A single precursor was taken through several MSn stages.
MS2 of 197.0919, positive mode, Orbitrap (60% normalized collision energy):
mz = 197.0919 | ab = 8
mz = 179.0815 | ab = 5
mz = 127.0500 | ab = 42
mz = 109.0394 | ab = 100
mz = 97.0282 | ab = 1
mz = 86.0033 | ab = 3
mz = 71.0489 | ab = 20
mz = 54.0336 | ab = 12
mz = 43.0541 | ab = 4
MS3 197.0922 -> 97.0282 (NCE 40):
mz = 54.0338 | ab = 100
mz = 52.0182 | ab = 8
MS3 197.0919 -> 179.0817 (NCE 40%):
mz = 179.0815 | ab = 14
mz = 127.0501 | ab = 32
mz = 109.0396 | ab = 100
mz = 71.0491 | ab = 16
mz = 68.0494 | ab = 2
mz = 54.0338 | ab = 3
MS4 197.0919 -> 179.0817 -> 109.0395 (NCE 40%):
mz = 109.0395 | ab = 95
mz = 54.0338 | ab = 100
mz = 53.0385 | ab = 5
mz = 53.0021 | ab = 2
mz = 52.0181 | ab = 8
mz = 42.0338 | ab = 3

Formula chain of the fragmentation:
C9H13N2O3+ -(H2O)-> C9H11N2O2+ -(C4H6O)-> C5H5N2O+
adduct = [M+H]+
formula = C9H12N2O3
smiles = Cn1nc(C(=O)O)cc1C1CCCO1
